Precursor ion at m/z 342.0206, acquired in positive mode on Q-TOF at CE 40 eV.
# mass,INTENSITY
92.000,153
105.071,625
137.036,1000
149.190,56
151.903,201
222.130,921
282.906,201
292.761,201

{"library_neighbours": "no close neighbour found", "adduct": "[M+H]+", "candidate_formulas": "C14H12ClNO5S (+2.5 ppm), C9H6F3N3O8 (+7.7 ppm), C9H10ClF2N5O3S (-8.1 ppm); 108 CHNOPSFCl formulas within 10 ppm", "formula": "C14H12ClNO5S", "smiles": "CS(=O)Cc1cc(NC(=O)c2cc(C(=O)O)co2)ccc1Cl"}
